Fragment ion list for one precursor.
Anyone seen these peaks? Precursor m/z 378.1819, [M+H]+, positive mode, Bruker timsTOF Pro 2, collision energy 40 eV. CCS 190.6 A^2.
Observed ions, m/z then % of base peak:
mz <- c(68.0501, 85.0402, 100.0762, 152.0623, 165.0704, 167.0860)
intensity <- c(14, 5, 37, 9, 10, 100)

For [M+H]+ the neutral molecule weighs 378.1819 - 1.0073 = 377.1746.
A 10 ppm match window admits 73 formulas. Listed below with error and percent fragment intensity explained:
C15H23N9OS 0.0 ppm, 100%
C19H24FN3O4 -1.2 ppm, 100%
C22H23N3O3 +1.8 ppm, 100%
C12H21F2N9O3 +2.9 ppm, 100%
Tie-break: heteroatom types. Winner C22H23N3O3 (+1.8 ppm, RDBE 13); runner-up C15H23N9OS needs more element kinds.
Main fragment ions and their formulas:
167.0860 C13H11+, loss of C9H13N3O3
165.0704 C13H9+, loss of C9H15N3O3
100.0762 C5H10NO+, loss of C17H14N2O2
85.0402 C3H5N2O+, loss of C19H19NO2
68.0501 C4H6N+, loss of C18H18N2O3
Taken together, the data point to COC1CC(c2nnc(C)o2)N(C(=O)C(c2ccccc2)c2ccccc2)C1 (C22H23N3O3).
